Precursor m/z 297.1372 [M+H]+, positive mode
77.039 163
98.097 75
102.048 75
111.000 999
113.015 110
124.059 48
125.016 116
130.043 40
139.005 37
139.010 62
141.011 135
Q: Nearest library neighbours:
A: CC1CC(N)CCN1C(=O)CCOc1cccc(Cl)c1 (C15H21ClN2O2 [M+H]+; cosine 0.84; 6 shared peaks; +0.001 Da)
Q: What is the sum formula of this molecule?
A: C15H21ClN2O2
Q: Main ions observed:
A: 141.011 C7H6ClO+; 125.016 C7H6Cl+; 113.015 C6H6Cl+; 111.000 C6H4Cl+; 77.039 C6H5+
Q: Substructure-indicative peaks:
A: 125.016 = chlorobenzyl, 77.039 = phenyl
Q: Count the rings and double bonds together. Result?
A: 6
Q: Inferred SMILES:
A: CC1CC(N)CCN1C(=O)CCOc1ccc(Cl)cc1
Q: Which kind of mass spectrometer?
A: Bruker timsTOF Pro 2
Q: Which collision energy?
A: 60 eV
Q: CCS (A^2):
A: 172.3
